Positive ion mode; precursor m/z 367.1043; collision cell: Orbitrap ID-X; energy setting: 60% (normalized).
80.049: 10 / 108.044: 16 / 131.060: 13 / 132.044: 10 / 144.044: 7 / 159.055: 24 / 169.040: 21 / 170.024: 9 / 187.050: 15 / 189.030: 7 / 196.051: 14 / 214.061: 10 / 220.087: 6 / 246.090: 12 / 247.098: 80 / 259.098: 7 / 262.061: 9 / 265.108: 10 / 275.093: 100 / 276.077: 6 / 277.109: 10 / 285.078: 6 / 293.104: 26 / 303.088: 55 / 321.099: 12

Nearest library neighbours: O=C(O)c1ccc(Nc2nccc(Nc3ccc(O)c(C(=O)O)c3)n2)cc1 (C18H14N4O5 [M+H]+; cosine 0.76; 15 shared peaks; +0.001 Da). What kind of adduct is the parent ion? [M+H]+. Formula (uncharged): C18H14N4O5. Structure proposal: O=C(O)c1cccc(Nc2nccc(Nc3ccc(O)c(C(=O)O)c3)n2)c1.
